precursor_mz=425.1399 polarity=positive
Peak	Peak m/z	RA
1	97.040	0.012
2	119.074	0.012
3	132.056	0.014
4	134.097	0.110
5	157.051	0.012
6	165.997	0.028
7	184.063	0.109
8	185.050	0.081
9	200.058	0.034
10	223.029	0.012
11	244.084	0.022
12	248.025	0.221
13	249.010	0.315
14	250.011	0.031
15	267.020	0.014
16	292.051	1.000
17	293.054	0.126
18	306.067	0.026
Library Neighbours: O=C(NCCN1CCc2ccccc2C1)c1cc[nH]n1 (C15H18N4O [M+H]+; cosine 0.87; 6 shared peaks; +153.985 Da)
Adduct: [M+H]+
Formula: C20H20N6O3S
Precursor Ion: C20H21N6O3S+
Fragments: 248.025 C9H6N5O2S+; 200.058 C9H6N5O+; 184.063 C9H6N5+; 134.097 C9H12N+
Groups: amide, tertiary amine, sulfonamide, benzene ring, piperazine
Smiles: CN1CCN(C(=O)c2nc3n(n2)-c2ccccc2S(=O)(=O)N3)C(c2ccccc2)C1
Instrument: Bruker timsTOF Pro 2
Collision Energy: 40 eV
Ccs: 205.5
